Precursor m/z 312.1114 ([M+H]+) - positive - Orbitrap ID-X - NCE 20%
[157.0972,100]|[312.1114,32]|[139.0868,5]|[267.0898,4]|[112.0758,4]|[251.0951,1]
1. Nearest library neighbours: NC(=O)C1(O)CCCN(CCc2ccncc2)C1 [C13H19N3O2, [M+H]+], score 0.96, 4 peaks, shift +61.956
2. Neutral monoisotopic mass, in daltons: 311.1037
3. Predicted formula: C14H18ClN3O3
4. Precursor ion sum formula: C14H19ClN3O3+
5. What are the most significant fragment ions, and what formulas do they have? 267.0898 C13H16ClN2O2+, 157.0972 C7H13N2O2+, 139.0868 C7H11N2O+
6. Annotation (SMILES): NC(=O)C1(O)CCCN(CC(=O)Nc2ccccc2Cl)C1
